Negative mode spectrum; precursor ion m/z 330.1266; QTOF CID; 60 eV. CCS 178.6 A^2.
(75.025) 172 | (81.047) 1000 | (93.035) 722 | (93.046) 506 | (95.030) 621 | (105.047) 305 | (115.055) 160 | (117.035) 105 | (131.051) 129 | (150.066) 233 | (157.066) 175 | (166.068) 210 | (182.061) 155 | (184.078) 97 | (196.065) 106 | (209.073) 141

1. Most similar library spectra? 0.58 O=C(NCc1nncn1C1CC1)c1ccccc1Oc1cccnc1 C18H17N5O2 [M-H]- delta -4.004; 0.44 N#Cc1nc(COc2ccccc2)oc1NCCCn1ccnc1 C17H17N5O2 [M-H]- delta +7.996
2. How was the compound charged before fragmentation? [M-H]-
3. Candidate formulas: C11H24Cl2FN5O (-1.0 ppm), C17H18FN3O3 (+2.0 ppm), C9H23ClFN7OS (-5.6 ppm); 54 CHNOPSFCl formulas within 10 ppm
4. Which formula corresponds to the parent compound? C17H18FN3O3
5. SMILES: Cn1ncc(C(=O)O)c1C(=O)N1CCC(c2ccccc2F)CC1
